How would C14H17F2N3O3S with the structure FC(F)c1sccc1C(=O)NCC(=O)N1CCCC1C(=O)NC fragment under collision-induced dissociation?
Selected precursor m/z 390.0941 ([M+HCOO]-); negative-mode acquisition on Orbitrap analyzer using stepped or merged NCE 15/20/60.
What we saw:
112.9862 -> 20; 127.0871 -> 9; 132.9923 -> 7; 150.0014 -> 11; 153.0665 -> 17; 167.9918 -> 8; 304.0763 -> 7; 344.0885 -> 100
